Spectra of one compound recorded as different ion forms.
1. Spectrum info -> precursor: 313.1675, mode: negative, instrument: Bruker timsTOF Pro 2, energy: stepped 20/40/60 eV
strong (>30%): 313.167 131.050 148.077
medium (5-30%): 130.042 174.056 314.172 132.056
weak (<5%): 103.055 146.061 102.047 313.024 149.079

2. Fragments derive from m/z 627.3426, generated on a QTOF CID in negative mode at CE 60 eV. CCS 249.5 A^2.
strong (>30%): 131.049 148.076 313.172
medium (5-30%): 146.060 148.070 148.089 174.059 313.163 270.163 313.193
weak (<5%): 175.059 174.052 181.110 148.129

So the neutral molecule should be 314.1748 from 313.1675 as [M-H]-, 314.1749 from 627.3426 as [2M-H]-.
1. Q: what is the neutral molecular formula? C17H22N4O2
2. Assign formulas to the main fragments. from the [2M-H]- precursor, 181.110 C8H13N4O-, 148.089 C8H10N3-, 148.076 C9H10NO-, 146.060 C9H8NO-, 131.049 C9H7O-
3. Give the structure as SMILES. CC(C)Cn1cc(NC(=O)NC2CCc3c(O)cccc32)cn1
